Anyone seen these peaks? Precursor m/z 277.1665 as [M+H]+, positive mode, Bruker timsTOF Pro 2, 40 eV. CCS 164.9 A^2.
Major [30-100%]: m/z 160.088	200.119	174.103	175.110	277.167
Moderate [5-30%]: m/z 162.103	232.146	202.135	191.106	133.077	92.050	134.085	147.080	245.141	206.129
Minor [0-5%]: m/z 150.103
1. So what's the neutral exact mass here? 276.1586
2. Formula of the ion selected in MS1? C14H21N4O2+
3. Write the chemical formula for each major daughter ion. 232.146 C13H18N3O+; 200.119 C12H14N3+; 174.103 C10H12N3+; 162.103 C9H12N3+; 160.088 C9H10N3+
4. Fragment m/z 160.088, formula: C9H10N3+
5. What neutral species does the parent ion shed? CH3NO (formamide (or NH3 + CO)) to 232.146
6. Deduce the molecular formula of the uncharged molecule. C14H20N4O2
7. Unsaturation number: 7
8. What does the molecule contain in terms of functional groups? amide, methoxy, aniline nitrogen, pyrrolidine, pyrimidine
9. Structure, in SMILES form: C1CC1c1nc(C)cc(N2CC(OC)CC2C(N)=O)n1
10. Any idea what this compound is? (2S,4S)-1-(2-cyclopropyl-6-methylpyrimidin-4-yl)-4-methoxypyrrolidine-2-carboxamide
